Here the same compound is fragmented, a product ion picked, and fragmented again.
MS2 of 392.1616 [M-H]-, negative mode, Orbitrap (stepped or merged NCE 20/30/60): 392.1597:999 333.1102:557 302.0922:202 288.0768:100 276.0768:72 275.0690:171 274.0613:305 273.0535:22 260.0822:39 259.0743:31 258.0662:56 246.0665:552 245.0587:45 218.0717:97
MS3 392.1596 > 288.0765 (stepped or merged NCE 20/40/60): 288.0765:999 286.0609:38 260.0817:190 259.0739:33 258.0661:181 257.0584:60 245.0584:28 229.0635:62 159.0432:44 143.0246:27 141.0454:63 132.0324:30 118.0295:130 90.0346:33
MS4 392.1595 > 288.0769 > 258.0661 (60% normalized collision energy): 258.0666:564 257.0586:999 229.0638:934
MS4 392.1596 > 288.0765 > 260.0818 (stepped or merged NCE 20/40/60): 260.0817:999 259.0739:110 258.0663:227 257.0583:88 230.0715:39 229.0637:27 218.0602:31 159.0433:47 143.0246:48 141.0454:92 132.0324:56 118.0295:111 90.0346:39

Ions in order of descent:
C22H22N3O4- -(C5H12O2)-> C17H10N3O2- -(CH2O)-> C16H8N3O-
C22H22N3O4- -(C5H12O2)-> C17H10N3O2- -(CO)-> C16H10N3O-
Based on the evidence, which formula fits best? C22H23N3O4. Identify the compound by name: Erlotinib. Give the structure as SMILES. C#Cc1cccc(Nc2ncnc3cc(OCCOC)c(OCCOC)cc23)c1.
